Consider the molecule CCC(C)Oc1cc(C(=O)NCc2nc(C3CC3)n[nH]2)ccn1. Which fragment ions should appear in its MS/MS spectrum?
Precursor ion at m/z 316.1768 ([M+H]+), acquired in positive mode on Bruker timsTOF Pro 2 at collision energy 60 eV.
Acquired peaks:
139.0508  14 | 122.0719  27 | 122.0243  36 | 121.0403  28 | 94.0293  100 | 68.0505  36 | 67.0189  16 | 66.0350  31
